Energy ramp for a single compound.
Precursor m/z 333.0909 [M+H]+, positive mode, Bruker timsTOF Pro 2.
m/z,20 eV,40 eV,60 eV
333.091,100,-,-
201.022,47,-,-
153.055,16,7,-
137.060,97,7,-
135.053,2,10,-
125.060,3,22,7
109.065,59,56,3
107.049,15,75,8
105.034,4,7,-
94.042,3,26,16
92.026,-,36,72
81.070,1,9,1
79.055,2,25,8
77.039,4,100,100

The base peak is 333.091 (C16H17N2O4S+) when the collision energy is low and 77.039 (C6H5+) when it is high.
{"fragments": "201.022 C8H9O4S+; 137.060 C8H9O2+; 125.060 C7H9O2+; 109.065 C7H9O+; 107.049 C7H7O+; 94.042 C6H6O+; 92.026 C6H4O+; 79.055 C6H7+", "formula": "C16H16N2O4S", "smiles": "COc1ccc(OC)c(S(=O)(=O)n2c(C)nc3ccccc32)c1"}
